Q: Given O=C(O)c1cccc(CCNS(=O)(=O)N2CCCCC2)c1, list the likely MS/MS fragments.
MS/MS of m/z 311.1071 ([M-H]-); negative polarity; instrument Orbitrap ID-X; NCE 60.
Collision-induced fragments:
{116.0499, 1.00},{134.0367, 0.33},{63.9619, 0.32},{118.0656, 0.29},{94.9915, 0.21},{64.9697, 0.18},{183.0113, 0.15},{154.0086, 0.06},{91.9805, 0.06},{163.0538, 0.06},{91.0547, 0.05},{78.9728, 0.04},{135.0444, 0.02}
